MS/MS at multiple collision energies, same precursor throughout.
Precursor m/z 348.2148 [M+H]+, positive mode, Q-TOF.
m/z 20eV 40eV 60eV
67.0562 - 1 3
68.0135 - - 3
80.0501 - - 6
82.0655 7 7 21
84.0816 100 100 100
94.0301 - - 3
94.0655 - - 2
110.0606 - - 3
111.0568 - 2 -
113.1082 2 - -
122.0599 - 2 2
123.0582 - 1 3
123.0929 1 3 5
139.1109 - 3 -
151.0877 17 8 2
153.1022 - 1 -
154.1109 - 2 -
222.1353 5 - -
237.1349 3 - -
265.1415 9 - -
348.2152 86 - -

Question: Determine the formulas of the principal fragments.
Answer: 151.0877 C8H11N2O+, 84.0816 C5H10N+, 82.0655 C5H8N+
Question: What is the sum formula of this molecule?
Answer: C16H25N7O2
Question: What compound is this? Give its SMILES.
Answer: CC(NC(=O)c1cn(C2CCNCC2)nn1)c1nc(C(C)(C)C)no1
